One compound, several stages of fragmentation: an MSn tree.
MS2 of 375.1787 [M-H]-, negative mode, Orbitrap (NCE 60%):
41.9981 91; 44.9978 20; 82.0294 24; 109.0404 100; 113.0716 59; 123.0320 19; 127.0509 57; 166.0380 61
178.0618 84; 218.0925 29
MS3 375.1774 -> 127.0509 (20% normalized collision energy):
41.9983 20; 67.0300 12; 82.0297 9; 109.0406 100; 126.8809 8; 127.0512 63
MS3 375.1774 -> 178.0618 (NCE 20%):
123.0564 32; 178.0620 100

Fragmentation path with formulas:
C17H23N6O4- -(C12H16N4O2)-> C5H7N2O2-
C17H23N6O4- -(C9H15N3O2)-> C8H8N3O2-
formula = C17H24N6O4
smiles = Cn1cncc1CC(NC(=O)C1CCC(=O)N1)C(=O)N1CCCC1C(N)=O
name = L-Prolinamide,5-oxo-L-prolyl-3-methyl-L-histidyl-
